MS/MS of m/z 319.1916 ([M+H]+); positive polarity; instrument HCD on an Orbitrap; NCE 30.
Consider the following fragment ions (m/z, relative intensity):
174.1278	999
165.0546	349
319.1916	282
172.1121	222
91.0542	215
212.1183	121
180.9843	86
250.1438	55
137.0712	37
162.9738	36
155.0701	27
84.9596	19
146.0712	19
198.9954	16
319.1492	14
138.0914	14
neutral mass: 318.1844
precursor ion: C20H23N4+
fragments: 212.1183 C13H14N3+; 174.1278 C12H16N+; 172.1121 C12H14N+; 91.0542 C7H7+
diagnostic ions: 91.0542 = benzyl/tropylium
formula: C20H22N4
rdbe: 12
groups: tertiary amine; aniline nitrogen; benzene ring; piperidine; pyrimidine
smiles: c1ccc(CN2CCC(Nc3ncnc4ccccc34)CC2)cc1
